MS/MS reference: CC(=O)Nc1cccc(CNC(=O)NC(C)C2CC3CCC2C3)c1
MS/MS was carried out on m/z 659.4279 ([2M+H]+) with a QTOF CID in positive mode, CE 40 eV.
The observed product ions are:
strong (>30%): 148.076 [C9H10NO+] 165.103 [C9H13N2O+] 191.082 [C10H11N2O2+] 208.108 [C10H14N3O2+] 330.218 [C19H28N3O2+]
medium (5-30%): 123.117 [C9H15+] 140.144 [C9H18N+] 149.071 [C8H9N2O+]
weak (<5%): 81.070 [C6H9+] 192.080
Ion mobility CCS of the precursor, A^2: 258.1
